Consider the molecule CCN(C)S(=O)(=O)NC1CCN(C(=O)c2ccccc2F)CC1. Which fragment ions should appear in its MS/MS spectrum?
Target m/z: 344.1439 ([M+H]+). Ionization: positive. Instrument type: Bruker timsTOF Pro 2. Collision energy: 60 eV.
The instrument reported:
- s, over 30%: 95.0294, 123.0246
- m, 5 to 30%: 75.0229
- w, up to 5%: 74.0152
